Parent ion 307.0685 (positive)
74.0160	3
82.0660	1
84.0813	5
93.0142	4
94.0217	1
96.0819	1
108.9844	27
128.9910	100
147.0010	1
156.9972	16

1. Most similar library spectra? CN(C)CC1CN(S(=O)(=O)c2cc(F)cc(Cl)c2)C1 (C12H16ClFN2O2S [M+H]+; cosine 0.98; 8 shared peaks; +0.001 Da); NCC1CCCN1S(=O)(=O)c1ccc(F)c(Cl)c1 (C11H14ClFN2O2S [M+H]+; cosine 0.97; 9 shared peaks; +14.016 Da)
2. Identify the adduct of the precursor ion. [M+H]+
3. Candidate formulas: C12H16ClFN2O2S (+2.3 ppm), C10H15FN4O2S2 (-2.7 ppm), C12H19ClN2OS2 (-4.9 ppm), C9H14N4O6S (-7.1 ppm); 75 CHNOPSFCl formulas within 10 ppm
4. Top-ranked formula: C12H16ClFN2O2S
5. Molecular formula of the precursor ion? C12H17ClFN2O2S+
6. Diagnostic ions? 84.0813 = tetrahydropyridinium (piperidine type)
7. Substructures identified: primary amine; sulfonamide; benzene ring; piperidine; aryl fluoride; aryl chloride
8. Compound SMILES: c1(F)ccc(S(=O)(=O)N2CCCCC2CN)cc1Cl
9. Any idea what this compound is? 1-[1-(3-chloro-4-fluorobenzenesulfonyl)piperidin-2-yl]methanamine
10. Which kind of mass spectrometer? Bruker timsTOF Pro 2
11. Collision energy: 60 eV
12. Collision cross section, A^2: 168.5
